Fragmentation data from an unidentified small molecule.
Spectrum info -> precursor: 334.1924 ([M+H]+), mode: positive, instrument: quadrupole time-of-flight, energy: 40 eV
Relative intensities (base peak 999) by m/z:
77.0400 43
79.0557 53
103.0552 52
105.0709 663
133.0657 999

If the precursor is [M+H]+, then M = 334.1924 - 1.0073 = 333.1851 Da.
A 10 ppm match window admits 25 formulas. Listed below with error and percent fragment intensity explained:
C18H24FN3O2 -0.4 ppm, 100%
C8H22F3N9O2 +0.8 ppm, 100%
C19H28NO2P -1.9 ppm, 100%
C21H23N3O +3.0 ppm, 100%
Parsimony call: C21H23N3O (+3.0 ppm, RDBE 12) beats C18H24FN3O2, which covers the fragments equally but needs more heteroatom kinds.
My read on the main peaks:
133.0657 C9H9O+, loss of C12H15N3
105.0709 C8H9+, loss of C13H15N3O
103.0552 C8H7+, loss of C13H17N3O
79.0557 C6H7+, loss of C15H17N3O
77.0400 C6H5+, loss of C15H19N3O; phenyl
Annotation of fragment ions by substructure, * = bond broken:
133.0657 *C(=O)c1cc(C)ccc1C
105.0709 *c1cc(C)ccc1C
103.0552 *c1cc(C)ccc1C
79.0557 *c1ccc(*)cc1
Pretty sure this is Cc1ccc(C)c(C(=O)N2CCN(Cc3ccc(C#N)cc3)CC2)c1 - formula checks out as C21H23N3O.
